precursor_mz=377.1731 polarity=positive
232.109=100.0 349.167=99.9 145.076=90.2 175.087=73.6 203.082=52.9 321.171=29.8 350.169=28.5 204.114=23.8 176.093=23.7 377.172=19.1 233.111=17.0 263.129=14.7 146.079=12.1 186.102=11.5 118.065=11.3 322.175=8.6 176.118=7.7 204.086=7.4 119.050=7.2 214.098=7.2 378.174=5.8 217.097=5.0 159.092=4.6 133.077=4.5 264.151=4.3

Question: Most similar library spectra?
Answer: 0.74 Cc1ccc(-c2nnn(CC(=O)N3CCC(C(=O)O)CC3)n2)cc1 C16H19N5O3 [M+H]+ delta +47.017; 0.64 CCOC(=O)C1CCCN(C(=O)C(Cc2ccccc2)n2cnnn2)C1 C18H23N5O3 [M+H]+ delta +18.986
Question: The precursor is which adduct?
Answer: [M+H]+
Question: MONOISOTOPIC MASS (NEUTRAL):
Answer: 376.1648
Question: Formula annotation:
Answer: C20H20N6O2
Question: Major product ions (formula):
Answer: 203.082 C11H11N2O2+; 175.087 C10H11N2O+; 145.076 C9H9N2+
Question: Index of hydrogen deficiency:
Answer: 14
Question: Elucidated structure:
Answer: c1ccc(C)c(-c2nnn(CC(=O)N3c4ccccc4NC(=O)C3(C)C)n2)c1
Question: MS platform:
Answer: Bruker timsTOF Pro 2
Question: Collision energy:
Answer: 20 eV
Question: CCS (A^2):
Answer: 194.4
